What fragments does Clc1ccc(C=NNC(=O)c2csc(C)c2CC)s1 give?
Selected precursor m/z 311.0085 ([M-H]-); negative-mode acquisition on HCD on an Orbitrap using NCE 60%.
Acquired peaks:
41.9980[8] <CNO->|56.9799[3]|80.9798[9] <C4HS->|81.9750[100]|105.9750[12] <C5NS->|107.9907[5] <C5H2NS->|116.9563[3] <C4H2ClS->|121.9937[32] <C5H2N2S->|
123.0015[7] <C5H3N2S->|150.0372[3] <C8H8NS->|185.0418[3]|199.0211[8]|202.9984[5]|204.0065[4]|216.9783[4]|227.0273[3]|
230.9936[23]|258.9992[8] <C12H7N2OS2->
